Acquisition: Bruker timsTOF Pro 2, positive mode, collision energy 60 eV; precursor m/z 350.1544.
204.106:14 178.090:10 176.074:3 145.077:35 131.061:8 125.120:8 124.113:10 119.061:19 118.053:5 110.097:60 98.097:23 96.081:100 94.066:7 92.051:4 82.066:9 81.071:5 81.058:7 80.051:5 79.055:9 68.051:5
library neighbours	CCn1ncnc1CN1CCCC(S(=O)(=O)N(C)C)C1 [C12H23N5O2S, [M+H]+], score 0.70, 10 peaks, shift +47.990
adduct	[M+H]+
formula	C17H23N3O3S
groups	amide, sulfone, benzene ring, piperidine, imidazole
smiles	CC(C(=O)N1CCC(CS(C)(=O)=O)CC1)n1cnc2ccccc21
